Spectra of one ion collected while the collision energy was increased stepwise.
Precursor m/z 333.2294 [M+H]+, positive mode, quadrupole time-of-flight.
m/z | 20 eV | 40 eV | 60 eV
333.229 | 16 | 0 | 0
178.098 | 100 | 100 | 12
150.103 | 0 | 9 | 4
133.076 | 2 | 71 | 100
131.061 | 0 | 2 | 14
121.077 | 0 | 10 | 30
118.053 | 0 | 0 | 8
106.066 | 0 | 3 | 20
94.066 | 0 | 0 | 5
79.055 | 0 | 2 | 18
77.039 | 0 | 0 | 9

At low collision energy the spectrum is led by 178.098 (C9H12N3O+); at high energy, 133.076 (C8H9N2+) takes over.
Q: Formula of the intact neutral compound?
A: C18H28N4O2
Q: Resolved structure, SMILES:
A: CC(C)CC1(C(=O)NC2CCCc3cn(CC(N)=O)nc32)CCC1
Q: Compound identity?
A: N-[2-(carbamoylmethyl)-4,5,6,7-tetrahydro-2H-indazol-7-yl]-1-(2-methylpropyl)cyclobutane-1-carboxamide
